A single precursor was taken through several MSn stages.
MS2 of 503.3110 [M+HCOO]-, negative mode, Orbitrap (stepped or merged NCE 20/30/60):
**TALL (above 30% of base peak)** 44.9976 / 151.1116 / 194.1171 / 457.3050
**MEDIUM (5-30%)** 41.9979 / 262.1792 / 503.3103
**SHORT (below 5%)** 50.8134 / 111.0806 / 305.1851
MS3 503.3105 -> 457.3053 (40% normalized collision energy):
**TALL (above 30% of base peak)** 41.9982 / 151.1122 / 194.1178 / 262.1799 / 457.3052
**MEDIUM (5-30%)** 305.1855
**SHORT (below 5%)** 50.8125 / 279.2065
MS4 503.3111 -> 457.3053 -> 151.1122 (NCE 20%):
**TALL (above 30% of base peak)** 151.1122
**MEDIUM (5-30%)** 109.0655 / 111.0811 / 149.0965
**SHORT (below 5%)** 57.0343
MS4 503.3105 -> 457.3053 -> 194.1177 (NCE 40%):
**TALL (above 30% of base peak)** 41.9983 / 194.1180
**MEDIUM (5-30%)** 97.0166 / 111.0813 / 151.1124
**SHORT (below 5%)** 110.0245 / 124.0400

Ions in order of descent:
C28H43N2O6- -(CH2O2)-> C27H41N2O4- -(C17H26N2O3)-> C10H15O-
C28H43N2O6- -(CH2O2)-> C27H41N2O4- -(C16H25NO2)-> C11H16NO2-
Neutral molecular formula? C27H42N2O4
Class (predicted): Prenol lipids / Monoterpenoids
Any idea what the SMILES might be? CC12CCC(C(=O)NCCCCCNC(=O)C34CCC(C)(C(=O)C3)C4(C)C)(CC1=O)C2(C)C
